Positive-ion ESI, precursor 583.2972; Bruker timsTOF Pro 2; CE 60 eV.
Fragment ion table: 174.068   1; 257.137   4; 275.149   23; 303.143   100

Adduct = [2M+Na]+
Formula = C13H20N4O3
Smiles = CN(C(=O)CN1CCCCC(O)C1=O)c1cnn(C)c1
